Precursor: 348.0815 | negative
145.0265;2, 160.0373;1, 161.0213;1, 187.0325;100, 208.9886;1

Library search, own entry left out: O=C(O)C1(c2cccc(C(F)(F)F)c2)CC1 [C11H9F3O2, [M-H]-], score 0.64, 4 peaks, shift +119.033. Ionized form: [M-H]-. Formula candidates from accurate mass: C9H20ClN3O9 (-0.1 ppm), C19H15N3O2S (+0.8 ppm), C11H25ClNO5PS (+2.3 ppm); 50 CHNOPSFCl formulas within 5 ppm. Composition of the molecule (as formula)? C19H15N3O2S. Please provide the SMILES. Cc1cccc2sc(N(Cc3ccccc3)C(=O)c3ccno3)nc12. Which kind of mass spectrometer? Orbitrap ID-X. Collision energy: 60% (normalized).
